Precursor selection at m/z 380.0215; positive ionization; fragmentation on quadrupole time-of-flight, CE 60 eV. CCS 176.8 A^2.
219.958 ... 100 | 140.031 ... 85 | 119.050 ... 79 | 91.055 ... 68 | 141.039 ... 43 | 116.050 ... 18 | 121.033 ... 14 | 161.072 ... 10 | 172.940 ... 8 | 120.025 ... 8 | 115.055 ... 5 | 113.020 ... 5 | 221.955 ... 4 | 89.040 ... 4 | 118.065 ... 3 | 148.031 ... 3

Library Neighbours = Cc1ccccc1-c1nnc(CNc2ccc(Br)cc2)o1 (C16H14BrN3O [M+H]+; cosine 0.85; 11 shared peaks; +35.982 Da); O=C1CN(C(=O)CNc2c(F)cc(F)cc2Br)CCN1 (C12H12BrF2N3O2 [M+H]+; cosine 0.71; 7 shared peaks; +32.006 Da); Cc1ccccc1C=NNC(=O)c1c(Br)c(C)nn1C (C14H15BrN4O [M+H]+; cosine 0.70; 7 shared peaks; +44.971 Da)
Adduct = [M+H]+
Formula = C16H12BrF2N3O
Smiles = Brc1cc(F)cc(F)c1NCc1nnc(-c2ccccc2C)o1
